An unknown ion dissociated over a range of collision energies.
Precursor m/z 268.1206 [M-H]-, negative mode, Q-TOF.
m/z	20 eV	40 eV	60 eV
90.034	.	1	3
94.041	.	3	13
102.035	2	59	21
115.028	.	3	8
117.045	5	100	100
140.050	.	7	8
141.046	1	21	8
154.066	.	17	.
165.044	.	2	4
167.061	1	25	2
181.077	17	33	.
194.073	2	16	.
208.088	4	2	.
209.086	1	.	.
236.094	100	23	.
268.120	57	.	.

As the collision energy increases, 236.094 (C13H10N5-) gives way to 117.045 (C7H5N2-) as the dominant ion.
Exercise: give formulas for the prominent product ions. 236.094 C13H10N5-, 194.073 C12H8N3-, 181.077 C12H9N2-, 167.061 C11H7N2-, 154.066 C11H8N-, 141.046 C9H5N2-, 117.045 C7H5N2-, 102.035 C7H4N-
Elemental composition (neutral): C14H15N5O
Give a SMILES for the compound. COC1CN(c2ccc(C#N)cc2)CC1c1c[nH]nn1
